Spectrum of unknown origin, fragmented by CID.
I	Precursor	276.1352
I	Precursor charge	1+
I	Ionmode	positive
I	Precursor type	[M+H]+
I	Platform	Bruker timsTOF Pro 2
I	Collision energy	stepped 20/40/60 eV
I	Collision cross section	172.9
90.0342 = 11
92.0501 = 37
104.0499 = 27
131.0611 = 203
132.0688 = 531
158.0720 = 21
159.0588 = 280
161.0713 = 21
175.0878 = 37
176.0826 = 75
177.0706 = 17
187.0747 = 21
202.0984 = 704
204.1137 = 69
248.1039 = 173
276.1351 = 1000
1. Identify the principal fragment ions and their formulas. 248.1039 C12H14N3O3+; 202.0984 C11H12N3O+; 176.0826 C9H10N3O+; 132.0688 C8H8N2+; 131.0611 C8H7N2+
2. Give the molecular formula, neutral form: C14H17N3O3
3. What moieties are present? ester, amide, benzene ring, imidazole
4. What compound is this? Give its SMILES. CCOC(=O)C(C)NC(=O)c1ccc2c(c1)ncn2C
5. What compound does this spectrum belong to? ethyl 2-[(1-methyl-1H-1,3-benzodiazol-5-yl)formamido]propanoate
